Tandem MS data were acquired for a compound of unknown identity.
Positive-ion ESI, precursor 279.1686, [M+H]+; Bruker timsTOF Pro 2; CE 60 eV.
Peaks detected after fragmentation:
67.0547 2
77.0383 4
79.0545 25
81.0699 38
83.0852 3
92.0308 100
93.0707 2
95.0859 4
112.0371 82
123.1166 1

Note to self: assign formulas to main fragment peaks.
112.0371 C3H5F3N+, 92.0308 C3H4F2N+, 81.0699 C6H9+
Interpret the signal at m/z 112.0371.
C3H5F3N+
Mass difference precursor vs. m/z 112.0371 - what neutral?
C10H17NO
Which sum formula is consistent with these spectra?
C13H21F3N2O
Structure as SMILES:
O=C(CNCC(F)(F)F)NC1CC1C1CCCCC1
